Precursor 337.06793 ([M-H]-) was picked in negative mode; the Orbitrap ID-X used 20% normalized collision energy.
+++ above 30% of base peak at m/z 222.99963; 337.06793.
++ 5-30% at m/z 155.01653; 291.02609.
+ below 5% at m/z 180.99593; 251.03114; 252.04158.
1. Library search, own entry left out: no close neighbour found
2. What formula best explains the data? C15H18N2O3S2
3. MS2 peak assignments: 291.02609 C13H11N2O2S2-, 222.99963 C9H7N2OS2-
4. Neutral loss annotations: C2H6O (ethanol) to 291.02609
5. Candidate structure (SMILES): CCOC(=O)CCCSc1nc2sc3c(c2c(=O)[nH]1)CCC3
